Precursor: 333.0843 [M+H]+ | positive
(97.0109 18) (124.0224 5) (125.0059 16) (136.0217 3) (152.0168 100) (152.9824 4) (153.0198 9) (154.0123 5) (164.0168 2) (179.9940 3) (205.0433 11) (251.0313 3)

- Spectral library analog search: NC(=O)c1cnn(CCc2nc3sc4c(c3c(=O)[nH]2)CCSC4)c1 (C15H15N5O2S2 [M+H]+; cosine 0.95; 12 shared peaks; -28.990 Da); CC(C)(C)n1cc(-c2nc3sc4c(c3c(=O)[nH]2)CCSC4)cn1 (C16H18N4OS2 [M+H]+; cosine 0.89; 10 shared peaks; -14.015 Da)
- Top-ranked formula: C15H16N4OS2
- Which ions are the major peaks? 205.0433 C10H9N2OS+
- Give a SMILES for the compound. Cc1cnn(CCc2nc3sc4c(c3c(=O)[nH]2)CCSC4)c1
- Instrument: Bruker timsTOF Pro 2
- CE: 60 eV
- CCS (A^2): 175.5
